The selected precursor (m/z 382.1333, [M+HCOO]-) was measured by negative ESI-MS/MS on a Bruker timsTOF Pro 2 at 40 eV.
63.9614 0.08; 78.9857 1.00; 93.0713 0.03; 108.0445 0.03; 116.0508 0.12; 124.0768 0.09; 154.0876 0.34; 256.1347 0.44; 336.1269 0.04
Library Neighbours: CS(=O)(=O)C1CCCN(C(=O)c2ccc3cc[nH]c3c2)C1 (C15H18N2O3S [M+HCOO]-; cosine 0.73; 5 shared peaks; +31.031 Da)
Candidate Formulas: C17H23NO4S (+0.9 ppm), C14H24FNO5S (-2.4 ppm), C11H24N5O3PS (+4.0 ppm), C8H22F2N5O5P (+7.2 ppm); 49 CHNOPSFCl formulas within 10 ppm
Formula: C17H23NO4S
Smiles: CS(=O)(=O)Cc1ccccc1CNC(=O)C1CC12CCOCC2
